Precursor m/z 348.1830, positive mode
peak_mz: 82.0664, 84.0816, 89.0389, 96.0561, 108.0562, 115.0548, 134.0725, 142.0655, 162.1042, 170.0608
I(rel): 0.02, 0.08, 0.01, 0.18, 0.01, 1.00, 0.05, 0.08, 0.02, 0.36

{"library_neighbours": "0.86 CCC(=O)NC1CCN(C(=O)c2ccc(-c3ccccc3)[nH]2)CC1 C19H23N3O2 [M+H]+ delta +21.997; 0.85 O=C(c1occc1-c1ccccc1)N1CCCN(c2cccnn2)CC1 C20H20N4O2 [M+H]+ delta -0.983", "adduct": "[M+H]+", "neutral_mass": "347.1746", "formula": "C20H21N5O", "fragments": "170.0608 C11H8NO+; 142.0655 C10H8N+; 96.0561 C4H6N3+", "diagnostic_ions": "84.0816 = tetrahydropyridinium (piperidine type)", "groups": "amide, benzene ring, piperidine", "smiles": "O=C(c1ccc(-c2ccccc2)[nH]1)N1CCC(Nc2cccnn2)CC1", "name": "N-[1-(5-phenyl-1H-pyrrole-2-carbonyl)piperidin-4-yl]pyridazin-3-amine", "instrument": "Bruker timsTOF Pro 2", "collision_energy": "60 eV", "ccs": "186.3"}
